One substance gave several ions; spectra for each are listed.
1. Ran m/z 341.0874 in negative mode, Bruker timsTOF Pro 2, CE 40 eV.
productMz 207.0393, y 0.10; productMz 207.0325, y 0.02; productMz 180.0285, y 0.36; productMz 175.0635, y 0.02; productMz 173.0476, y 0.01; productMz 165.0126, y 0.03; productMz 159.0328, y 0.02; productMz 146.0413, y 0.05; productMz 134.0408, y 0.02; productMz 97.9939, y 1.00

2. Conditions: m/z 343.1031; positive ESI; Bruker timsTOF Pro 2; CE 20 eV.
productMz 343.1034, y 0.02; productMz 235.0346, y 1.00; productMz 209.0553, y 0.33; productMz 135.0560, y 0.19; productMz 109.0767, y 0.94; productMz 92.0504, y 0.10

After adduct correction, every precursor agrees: 342.0947 from 341.0874 as [M-H]-, 342.0958 from 343.1031 as [M+H]+.
What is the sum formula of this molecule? C17H15FN4OS. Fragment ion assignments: from the [M-H]- precursor, 207.0393 C10H8FN2S-, 97.9939 C3H2N2S-. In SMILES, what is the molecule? O=C(NCc1ccccn1)Nc1ncc(Cc2cccc(F)c2)s1.
